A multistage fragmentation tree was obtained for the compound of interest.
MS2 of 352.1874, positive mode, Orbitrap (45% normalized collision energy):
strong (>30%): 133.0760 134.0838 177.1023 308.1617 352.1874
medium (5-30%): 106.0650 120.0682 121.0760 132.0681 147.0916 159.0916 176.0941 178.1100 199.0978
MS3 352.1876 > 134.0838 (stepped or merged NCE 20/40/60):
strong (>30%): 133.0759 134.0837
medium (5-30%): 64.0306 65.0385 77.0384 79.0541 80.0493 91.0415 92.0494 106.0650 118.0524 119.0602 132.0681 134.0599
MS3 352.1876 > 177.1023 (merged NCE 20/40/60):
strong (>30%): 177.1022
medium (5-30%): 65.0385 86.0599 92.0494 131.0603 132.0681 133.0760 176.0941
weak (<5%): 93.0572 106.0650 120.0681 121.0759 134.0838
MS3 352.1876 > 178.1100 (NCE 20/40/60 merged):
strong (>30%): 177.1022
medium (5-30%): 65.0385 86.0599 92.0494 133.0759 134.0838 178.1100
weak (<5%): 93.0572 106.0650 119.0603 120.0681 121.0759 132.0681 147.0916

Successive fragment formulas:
C18H22N7O+ -(C10H12N5O)-> C8H10N2+
C18H22N7O+ -(C8H9N5)-> C10H13N2O+
C18H22N7O+ -(C8H8N5)-> C10H14N2O+
{"adduct": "[M+H]+", "formula": "C18H21N7O", "smiles": "Cc1cnn(-c2cc(NCc3ccnc(N4CCOCC4)c3)ncn2)c1"}
